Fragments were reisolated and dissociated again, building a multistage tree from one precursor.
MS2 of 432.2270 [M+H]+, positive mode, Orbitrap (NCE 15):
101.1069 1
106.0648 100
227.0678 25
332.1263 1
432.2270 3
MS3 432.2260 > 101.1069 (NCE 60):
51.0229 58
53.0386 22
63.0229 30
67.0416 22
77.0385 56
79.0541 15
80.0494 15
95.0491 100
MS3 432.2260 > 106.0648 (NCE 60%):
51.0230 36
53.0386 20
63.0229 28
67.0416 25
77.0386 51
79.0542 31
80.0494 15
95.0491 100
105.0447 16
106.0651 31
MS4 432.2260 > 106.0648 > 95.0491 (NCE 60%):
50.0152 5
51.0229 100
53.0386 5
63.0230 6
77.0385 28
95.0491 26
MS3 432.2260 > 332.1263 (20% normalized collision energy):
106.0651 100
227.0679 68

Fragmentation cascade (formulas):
C22H26N9O+ -(C17H13N7O)-> C5H13N2+
C22H26N9O+ -(C15H18N8O)-> C7H8N+
C22H26N9O+ -(C5H12N2)-> C17H14N7O+
- Which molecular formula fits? C22H25N9O
- Canonical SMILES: CN1CCN(Cc2ccc(NC(=O)c3[nH]ncc3Nc3ncnc4[nH]ccc34)cc2)CC1
